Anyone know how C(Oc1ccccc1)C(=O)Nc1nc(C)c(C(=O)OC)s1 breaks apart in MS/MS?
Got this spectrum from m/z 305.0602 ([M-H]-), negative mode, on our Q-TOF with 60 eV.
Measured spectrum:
(93.035, 100.0) (C6H5O-)
(95.991, 2.1) (C4H2NS-)
(111.003, 2.2) (C4H3N2S-)
(117.046, 7.9)
